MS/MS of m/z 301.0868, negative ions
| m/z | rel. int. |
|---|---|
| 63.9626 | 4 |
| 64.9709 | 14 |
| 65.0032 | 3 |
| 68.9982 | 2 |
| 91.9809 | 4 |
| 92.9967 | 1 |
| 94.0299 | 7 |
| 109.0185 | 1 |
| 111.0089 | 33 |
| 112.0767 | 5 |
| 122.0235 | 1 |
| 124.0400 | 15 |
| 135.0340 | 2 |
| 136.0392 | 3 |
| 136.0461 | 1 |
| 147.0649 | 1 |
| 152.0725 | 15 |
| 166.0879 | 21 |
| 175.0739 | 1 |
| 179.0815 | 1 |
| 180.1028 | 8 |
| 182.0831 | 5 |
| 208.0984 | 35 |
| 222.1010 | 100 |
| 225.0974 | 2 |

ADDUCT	[M-H]-
FORMULA	C12H18N2O5S
FRAGMENTS	208.0984 C11H14NO3-, 166.0879 C9H12NO2-, 152.0725 C8H10NO2-, 124.0400 C6H6NO2-, 64.9709 HO2S-
GROUPS	amide, sulfonamide, morpholine, furan
SMILES	CCC1CN(C(=O)c2ccc(S(=O)(=O)NC)o2)CCO1
INSTRUMENT	Bruker timsTOF Pro 2
COLLISION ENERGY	40 eV
CCS	168.1
